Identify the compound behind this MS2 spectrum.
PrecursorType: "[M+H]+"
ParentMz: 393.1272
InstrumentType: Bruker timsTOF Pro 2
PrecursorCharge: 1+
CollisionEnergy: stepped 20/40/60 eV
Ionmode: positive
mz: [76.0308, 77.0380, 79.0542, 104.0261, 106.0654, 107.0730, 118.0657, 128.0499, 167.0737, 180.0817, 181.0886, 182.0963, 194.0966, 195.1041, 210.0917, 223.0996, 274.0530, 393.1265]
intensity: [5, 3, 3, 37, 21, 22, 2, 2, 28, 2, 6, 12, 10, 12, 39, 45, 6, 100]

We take [M+H]+, so the intact neutral weighs 393.1272 - 1.0073 = 392.1199 Da.
165 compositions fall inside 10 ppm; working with C22H20N2O3S (+1.2 ppm; RDBE 14).
Which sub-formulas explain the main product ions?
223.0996 C15H13NO+, loss of C7H8NO2S
210.0917 C14H12NO+, loss of C8H9NO2S
107.0730 C7H9N+, loss of C15H12NO3S
106.0654 C7H8N+, loss of C15H13NO3S
104.0261 C7H4O+, loss of C15H17N2O2S
Assign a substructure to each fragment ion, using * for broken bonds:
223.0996 *c1ccc(C(=O)N2CCc3ccccc32)cc1
107.0730 *Nc1ccc(C)cc1
106.0654 *Nc1ccc(C)cc1
104.0261 *C(=O)c1ccc(*)cc1
Structure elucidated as Cc1ccc(NS(=O)(=O)c2ccc(C(=O)N3CCc4ccccc43)cc2)cc1; its formula is C22H20N2O3S.
